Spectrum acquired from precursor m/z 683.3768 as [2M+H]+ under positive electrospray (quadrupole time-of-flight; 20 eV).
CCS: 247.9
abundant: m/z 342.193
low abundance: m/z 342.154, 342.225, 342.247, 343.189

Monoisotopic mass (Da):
341.1852
Assigned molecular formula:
C18H23N5O2
Determine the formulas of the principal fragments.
342.193 C18H24N5O2+
